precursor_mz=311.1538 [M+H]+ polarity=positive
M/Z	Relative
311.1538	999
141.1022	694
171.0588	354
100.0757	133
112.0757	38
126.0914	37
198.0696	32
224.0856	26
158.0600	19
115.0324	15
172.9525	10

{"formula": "C14H22N4O2S", "smiles": "C1CC(c2nsc(N3CC(N4CCOCC4)C3)n2)CCO1", "instrument": "Orbitrap ID-X", "collision_energy": "NCE 20"}
